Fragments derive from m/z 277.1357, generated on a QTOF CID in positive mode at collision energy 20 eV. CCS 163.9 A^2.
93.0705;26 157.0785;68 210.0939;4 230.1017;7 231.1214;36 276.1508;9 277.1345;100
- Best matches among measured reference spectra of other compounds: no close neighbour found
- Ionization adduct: [M+H-NH3]+
- What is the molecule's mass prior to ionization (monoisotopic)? 293.1540
- Molecular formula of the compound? C15H20FN3O2
- SMILES: COc1ccnc(CNC(=O)C2CC3CC(N)C3C2)c1F
